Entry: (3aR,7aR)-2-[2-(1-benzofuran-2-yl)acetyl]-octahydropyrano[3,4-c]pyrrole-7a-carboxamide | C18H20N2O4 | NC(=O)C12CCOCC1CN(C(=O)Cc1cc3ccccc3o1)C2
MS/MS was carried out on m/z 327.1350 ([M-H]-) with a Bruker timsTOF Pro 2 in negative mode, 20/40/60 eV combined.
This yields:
MAJOR: 157.0291 / 169.0980 / 327.1354. MODERATE: 126.0554 / 129.0344 / 131.0497. MINOR: 98.0617 / 195.0772.
Collision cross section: 181.2
